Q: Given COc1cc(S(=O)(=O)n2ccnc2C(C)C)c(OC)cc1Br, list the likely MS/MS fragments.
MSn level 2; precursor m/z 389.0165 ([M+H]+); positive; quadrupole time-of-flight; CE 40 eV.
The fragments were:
(230.967,8) (216.969,6) (204.970,9) (202.971,6) (188.975,10) (186.977,8) (184.961,26) (169.937,9) (158.963,8) (154.950,18) (136.053,45) (124.053,21) (121.030,7) (108.058,100) (78.047,36) (77.038,5)
Collision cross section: 175.0
